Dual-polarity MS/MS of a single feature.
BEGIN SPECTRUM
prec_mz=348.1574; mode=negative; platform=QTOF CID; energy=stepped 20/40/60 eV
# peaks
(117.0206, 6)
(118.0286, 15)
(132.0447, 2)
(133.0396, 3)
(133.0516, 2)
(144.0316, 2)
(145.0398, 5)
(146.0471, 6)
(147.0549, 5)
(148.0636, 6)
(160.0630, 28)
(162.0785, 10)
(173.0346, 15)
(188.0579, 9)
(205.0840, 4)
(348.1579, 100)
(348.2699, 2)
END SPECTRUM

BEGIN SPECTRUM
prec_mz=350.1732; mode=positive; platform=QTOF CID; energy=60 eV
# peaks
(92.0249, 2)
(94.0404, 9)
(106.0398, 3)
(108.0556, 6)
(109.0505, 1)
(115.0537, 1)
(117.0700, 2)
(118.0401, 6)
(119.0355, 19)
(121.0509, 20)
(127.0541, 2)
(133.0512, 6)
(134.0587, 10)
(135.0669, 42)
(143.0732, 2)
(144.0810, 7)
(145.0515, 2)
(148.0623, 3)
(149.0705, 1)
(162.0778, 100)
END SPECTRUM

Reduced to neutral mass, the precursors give 349.1647 from 348.1574 as [M-H]-; 349.1659 from 350.1732 as [M+H]+.
1. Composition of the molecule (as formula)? C18H19N7O
2. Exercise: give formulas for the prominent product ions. from the [M-H]- precursor, 188.0579 C8H6N5O-, 173.0346 C7H3N5O-, 162.0785 C7H8N5-, 160.0630 C7H6N5-, 117.0206 C5HN4-
3. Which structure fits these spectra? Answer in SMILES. [nH]1cnc2ncnc(N(C)CC(=O)NCCc3c[nH]c4ccccc34)c12
